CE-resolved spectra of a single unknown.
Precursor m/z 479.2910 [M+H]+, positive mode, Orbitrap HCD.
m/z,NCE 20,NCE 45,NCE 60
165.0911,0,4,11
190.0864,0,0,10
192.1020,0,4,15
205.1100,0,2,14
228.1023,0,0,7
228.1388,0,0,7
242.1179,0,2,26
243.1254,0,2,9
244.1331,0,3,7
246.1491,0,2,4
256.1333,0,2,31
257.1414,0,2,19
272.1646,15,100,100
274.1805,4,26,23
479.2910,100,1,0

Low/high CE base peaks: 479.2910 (C29H39N2O4+) / 272.1646 (C17H22NO2+).
Fragmentation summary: 274.1805 C17H24NO2+, 272.1646 C17H22NO2+, 257.1414 C16H19NO2+, 256.1333 C16H18NO2+, 242.1179 C15H16NO2+, 205.1100 C12H15NO2+, 192.1020 C11H14NO2+, 165.0911 C10H13O2+
Provide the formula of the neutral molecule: C29H38N2O4
Chemical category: Emetine alkaloids
Structural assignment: CCC1CN2CCc3cc(OC)c(OC)cc3C2CC1CC1=NCCc2cc(OC)c(OC)cc21
